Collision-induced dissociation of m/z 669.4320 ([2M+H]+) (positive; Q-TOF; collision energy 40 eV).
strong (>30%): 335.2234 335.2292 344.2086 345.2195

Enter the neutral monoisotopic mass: 334.2117. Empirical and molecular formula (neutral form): C16H26N6O2.
